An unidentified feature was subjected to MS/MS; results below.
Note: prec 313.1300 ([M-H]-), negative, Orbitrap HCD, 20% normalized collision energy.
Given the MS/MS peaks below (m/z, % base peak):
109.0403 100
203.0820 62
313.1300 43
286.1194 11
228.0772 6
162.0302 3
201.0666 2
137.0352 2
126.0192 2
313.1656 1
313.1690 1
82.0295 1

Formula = C16H18N4O3
Rdbe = 10
Smiles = O=C(c1cncc(O)c1)N1CCCCC1c1noc(C2CC2)n1
